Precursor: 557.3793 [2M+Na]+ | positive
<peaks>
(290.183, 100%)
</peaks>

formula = C14H25N3O2
fragments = 290.183 C14H25N3NaO2+
instrument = Bruker timsTOF Pro 2
collision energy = 20/40/60 eV combined
ccs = 240.3
